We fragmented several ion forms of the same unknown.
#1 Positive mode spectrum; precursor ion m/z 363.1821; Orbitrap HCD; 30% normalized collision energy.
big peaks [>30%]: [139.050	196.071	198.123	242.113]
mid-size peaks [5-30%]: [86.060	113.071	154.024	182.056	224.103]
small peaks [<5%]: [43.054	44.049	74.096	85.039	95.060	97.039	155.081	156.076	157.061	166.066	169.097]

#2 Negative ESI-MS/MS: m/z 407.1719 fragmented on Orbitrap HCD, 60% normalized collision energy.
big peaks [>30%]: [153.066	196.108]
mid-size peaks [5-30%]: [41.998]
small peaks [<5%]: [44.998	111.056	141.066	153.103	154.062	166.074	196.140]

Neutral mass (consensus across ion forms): 362.1748 from 363.1821 as [M+H]+; 362.1737 from 407.1719 as [M+HCOO]-
Question: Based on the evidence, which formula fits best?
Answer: C18H23FN4O3
Question: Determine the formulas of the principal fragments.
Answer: from the [M+H]+ precursor, 224.103 C10H14N3O3+; 198.123 C9H16N3O2+; 196.071 C8H10N3O3+; 182.056 C7H8N3O3+; 139.050 C6H7N2O2+
Question: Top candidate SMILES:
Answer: CCc1ccc(NC(=O)N2CCC3(C2)NC(=O)N(C(C)C)C3=O)cc1F
